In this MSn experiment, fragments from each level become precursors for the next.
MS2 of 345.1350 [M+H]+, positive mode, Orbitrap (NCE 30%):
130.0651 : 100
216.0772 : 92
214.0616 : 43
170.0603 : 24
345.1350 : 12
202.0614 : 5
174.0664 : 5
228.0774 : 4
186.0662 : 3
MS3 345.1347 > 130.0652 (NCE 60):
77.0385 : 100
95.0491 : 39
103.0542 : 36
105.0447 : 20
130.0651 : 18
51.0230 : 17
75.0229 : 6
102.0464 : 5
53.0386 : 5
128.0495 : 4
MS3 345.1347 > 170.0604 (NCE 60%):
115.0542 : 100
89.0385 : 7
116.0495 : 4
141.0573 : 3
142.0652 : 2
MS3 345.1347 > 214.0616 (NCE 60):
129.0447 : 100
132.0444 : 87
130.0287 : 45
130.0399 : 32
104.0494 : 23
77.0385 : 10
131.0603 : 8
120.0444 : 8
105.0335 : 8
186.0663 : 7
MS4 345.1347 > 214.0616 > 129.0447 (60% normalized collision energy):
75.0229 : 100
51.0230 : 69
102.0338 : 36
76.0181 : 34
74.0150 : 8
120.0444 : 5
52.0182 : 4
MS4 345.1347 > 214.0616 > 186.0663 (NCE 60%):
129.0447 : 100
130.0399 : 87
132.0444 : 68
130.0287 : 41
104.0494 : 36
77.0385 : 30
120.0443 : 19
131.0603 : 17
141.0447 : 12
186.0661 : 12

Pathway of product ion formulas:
C20H17N4O2+ -(C11H9N3O2)-> C9H8N+
C20H17N4O2+ -(C9H9N3O)-> C11H8NO+
C20H17N4O2+ -(C9H9N)-> C11H8N3O2+ -(C3H3NO2)-> C8H5N2+
C20H17N4O2+ -(C9H9N)-> C11H8N3O2+ -(CO)-> C10H8N3O+
Question: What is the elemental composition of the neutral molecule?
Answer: C20H16N4O2
Question: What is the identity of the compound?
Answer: Glyantrypine
Question: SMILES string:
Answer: O=C1NCc2nc3ccccc3c(=O)n2C1Cc1c[nH]c2ccccc12
Question: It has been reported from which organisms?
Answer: Aspergillus clavatus
